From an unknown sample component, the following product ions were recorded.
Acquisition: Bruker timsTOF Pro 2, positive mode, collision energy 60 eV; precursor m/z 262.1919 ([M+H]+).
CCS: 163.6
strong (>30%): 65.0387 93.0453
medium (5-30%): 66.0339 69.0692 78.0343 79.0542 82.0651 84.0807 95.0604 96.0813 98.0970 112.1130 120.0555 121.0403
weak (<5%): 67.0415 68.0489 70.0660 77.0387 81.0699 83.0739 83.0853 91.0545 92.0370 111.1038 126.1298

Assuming [M+H]+, subtracting the adduct gives 262.1919 - 1.0073 = 261.1846 Da for the neutral.
10 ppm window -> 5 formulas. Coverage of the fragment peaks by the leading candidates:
C15H23N3O +2.0 ppm, 100%
C12H24FN3O2 -2.4 ppm, 25%
C13H28NO2P -4.4 ppm, 53%
C14H28ClNO -5.0 ppm, 17%
C8H20FN9 +7.9 ppm, 58%
Selected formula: C15H23N3O (error +2.0 ppm, RDBE 6).
Fragment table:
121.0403 C6H5N2O+, loss of C9H19N
120.0555 C6H6N3+, loss of C9H18O
112.1130 C7H14N+, loss of C8H10N2O
98.0970 C6H12N+, loss of C9H12N2O
96.0813 C6H10N+, loss of C9H14N2O
95.0604 C5H7N2+, loss of C10H17NO
93.0453 C5H5N2+, loss of C10H19NO
69.0692 C5H9+, loss of C10H15N3O
66.0339 C4H4N+, loss of C11H20N2O
Fragments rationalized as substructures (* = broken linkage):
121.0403 *C(=O)c1ccc(C)nn1
95.0604 *c1ccc(C)nn1
93.0453 *c1ccc(C)nn1
69.0692 *C(*)(CC)CC
Note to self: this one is CCC1(CC)CCCN(C(=O)c2ccc(C)nn2)C1, C15H23N3O.
